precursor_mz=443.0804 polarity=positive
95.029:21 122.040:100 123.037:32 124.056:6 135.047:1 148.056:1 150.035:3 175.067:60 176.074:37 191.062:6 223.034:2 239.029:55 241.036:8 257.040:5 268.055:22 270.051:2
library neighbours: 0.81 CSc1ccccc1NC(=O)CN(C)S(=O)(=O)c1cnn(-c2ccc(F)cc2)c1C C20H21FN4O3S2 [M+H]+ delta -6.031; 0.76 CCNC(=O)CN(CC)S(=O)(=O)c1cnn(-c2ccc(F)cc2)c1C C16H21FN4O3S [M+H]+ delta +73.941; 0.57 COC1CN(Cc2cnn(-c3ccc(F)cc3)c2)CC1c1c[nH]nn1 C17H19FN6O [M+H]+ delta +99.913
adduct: [M+H]+
neutral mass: 442.0723
candidate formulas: C26H10F4N2O (+0.4 ppm), C23H14N4O4S (-1.0 ppm), C18H14F4N4O3S (+1.9 ppm), C18H17F3N4O2S2 (-3.1 ppm), C16H25ClFN2O3PS2 (+3.3 ppm); 355 CHNOPSFCl formulas within 10 ppm
formula: C18H14F4N4O3S
precursor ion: C18H15F4N4O3S+
fragments: 268.055 C11H11FN3O2S+; 239.029 C10H8FN2O2S+; 175.067 C10H8FN2+
rdbe: 12
smiles: Cc1c(S(=O)(=O)NCC(=O)Nc2ccc(F)c(F)c2F)cnn1-c1ccc(F)cc1
instrument: Bruker timsTOF Pro 2
collision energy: 40 eV
ccs: 192.0
